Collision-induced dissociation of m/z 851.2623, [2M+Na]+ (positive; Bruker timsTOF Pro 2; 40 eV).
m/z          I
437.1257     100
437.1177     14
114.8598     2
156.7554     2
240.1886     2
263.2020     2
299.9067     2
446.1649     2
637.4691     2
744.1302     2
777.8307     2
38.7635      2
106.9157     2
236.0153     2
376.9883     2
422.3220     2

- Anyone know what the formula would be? C20H22N4O4S
